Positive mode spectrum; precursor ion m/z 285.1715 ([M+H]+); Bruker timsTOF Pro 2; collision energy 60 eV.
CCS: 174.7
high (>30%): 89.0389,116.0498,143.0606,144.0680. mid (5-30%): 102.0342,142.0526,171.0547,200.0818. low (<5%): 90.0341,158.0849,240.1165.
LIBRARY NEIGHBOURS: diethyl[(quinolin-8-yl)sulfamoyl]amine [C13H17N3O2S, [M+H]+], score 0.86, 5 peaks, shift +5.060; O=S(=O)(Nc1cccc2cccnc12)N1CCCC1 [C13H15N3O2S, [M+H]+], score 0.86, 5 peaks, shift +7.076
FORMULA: C16H20N4O
FRAGMENTS: 144.0680 C9H8N2+, 143.0606 C9H7N2+, 142.0526 C9H6N2+, 116.0498 C8H6N+, 89.0389 C7H5+
SMILES: CNCC1CCN(C(=O)c2ccc(-n3ccnc3)cc2)C1
